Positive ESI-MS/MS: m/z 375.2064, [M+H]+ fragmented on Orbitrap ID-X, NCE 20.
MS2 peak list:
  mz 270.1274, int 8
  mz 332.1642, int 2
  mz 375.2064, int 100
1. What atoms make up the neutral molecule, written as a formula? C16H30N4O4S
2. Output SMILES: NCCOCCOCCNC(=O)CCCCC1SCC2NC(=O)NC21
